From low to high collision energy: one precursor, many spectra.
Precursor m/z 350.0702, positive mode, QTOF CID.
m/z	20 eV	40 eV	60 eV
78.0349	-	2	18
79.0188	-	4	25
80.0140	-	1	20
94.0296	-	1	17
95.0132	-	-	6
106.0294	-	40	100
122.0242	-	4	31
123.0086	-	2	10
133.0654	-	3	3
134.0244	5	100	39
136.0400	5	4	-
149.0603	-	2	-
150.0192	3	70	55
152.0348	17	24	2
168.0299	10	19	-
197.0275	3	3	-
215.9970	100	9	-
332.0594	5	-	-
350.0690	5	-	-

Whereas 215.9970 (C7H6NO5S+) is the most intense fragment under gentle conditions, 106.0294 (C6H4NO+) prevails under harsh ones.
What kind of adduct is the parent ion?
[M+H]+
Which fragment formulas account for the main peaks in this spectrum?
215.9970 C7H6NO5S+, 152.0348 C7H6NO3+, 150.0192 C7H4NO3+, 134.0244 C7H4NO2+, 122.0242 C6H4NO2+, 106.0294 C6H4NO+, 78.0349 C5H4N+
Give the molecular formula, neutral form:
C16H15NO6S
Assigned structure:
c12cc(S(=O)(=O)Nc3ccc(C(=O)O)c(O)c3)ccc1OCCC2
Compound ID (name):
4-(3,4-dihydro-2H-1-benzopyran-6-sulfonamido)-2-hydroxybenzoic acid
